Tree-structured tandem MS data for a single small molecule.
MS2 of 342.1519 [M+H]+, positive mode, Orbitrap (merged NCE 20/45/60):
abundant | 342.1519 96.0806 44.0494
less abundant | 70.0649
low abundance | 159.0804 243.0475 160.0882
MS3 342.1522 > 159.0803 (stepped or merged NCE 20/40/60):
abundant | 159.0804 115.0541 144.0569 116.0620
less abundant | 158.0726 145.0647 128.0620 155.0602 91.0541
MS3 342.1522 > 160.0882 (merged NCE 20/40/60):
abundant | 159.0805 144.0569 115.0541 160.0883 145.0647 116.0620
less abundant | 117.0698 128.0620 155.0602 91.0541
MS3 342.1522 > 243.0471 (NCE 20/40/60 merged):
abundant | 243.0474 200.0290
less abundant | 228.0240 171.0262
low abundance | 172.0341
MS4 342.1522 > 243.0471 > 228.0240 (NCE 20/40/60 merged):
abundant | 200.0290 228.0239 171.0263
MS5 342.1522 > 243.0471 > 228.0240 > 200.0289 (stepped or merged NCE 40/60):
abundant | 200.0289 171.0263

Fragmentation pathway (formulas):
C20H24NO2S+ -(C9H13NOS)-> C11H11O+
C20H24NO2S+ -(C9H12NOS)-> C11H12O+
C20H24NO2S+ -(C6H13N)-> C14H11O2S+ -(CH3)-> C13H8O2S+ -(CO)-> C12H8OS+
Determine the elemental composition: C20H23NO2S
Elucidated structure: C1CN(C)CCC1C1Oc2ccccc2Sc2ccc(OC)cc21
